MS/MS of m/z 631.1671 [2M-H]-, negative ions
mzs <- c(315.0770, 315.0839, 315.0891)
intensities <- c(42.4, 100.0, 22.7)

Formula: C16H16N2O3S
Instrument: Bruker timsTOF Pro 2
Collision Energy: 20 eV
Ccs: 235.9
